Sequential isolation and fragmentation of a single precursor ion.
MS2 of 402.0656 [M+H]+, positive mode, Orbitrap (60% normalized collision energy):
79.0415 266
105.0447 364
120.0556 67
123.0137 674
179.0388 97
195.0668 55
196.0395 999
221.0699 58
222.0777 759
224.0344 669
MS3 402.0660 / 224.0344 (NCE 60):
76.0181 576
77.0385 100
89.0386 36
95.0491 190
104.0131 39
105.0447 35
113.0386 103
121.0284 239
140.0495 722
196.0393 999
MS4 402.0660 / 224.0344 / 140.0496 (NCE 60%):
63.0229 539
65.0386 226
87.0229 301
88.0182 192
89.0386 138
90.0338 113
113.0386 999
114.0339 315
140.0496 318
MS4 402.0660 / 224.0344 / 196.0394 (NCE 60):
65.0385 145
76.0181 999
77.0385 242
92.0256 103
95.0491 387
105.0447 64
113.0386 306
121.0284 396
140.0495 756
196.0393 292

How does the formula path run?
C20H12N5O3S+, minus C7H6N4S gives C13H6NO3+, minus CO gives C12H6NO2+
FORMULA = C20H11N5O3S
SMILES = N=C1C(=Cc2coc3ccccc3c2=O)C(=O)N=C2SC(c3ccncc3)=NN12
